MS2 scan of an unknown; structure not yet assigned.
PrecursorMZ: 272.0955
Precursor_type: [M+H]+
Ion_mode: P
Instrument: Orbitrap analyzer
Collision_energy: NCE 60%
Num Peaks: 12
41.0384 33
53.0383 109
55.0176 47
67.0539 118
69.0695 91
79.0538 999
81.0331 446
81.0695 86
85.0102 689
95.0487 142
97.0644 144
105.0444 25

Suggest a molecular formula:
C12H17NO4S
Top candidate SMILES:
O=C(O)C1CC(NC(=O)C2CC3CCC2O3)CS1
